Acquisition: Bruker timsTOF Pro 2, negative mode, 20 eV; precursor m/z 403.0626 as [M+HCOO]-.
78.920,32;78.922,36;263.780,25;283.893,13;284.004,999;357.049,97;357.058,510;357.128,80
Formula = C13H19BrN4O3
Fragments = 357.058 C13H18BrN4O3-, 284.004 C10H11BrN3O2-, 78.920 Br-
Neutral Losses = CH2O2 (formic acid from the adduct) to 357.058
Smiles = C1CCN(C(=O)c2nn(C)cc2Br)CC1(O)CC(=O)NC
